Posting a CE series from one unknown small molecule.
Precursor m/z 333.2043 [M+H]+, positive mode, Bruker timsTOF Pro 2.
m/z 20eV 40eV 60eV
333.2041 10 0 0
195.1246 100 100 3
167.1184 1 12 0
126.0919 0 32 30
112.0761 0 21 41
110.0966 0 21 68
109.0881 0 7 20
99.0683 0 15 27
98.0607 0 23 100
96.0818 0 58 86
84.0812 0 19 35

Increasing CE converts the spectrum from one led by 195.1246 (C9H15N4O+) to one led by 98.0607 (C5H8NO+).
Peak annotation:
195.1246 C9H15N4O+; 126.0919 C7H12NO+; 112.0761 C6H10NO+; 110.0966 C7H12N+; 109.0881 C7H11N+; 98.0607 C5H8NO+; 96.0818 C6H10N+; 84.0812 C5H10N+
Determine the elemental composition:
C16H24N6O2
Any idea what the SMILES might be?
OC1(Cn2ccnn2)CCCN(Cc2nc(C3CCCC3)no2)C1
